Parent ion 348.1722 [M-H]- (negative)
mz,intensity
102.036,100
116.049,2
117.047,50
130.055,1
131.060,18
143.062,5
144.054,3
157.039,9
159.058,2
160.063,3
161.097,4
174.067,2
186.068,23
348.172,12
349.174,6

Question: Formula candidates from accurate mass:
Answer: C15H28ClF4NO (-0.2 ppm), C21H23N3O2 (+1.3 ppm), C16H26F3N3S (-1.4 ppm), C13H24F5N3O2 (+1.7 ppm); 39 CHNOPSFCl formulas within 10 ppm
Question: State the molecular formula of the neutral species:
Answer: C21H23N3O2
Question: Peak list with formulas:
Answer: 186.068 C10H8N3O-, 117.047 C7H5N2-, 102.036 C7H4N-
Question: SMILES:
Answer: N#Cc1ccc(NCC(=O)NCC2(c3ccccc3)CCOCC2)cc1
Question: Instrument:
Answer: Bruker timsTOF Pro 2
Question: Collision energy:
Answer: 40 eV
Question: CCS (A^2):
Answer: 189.7
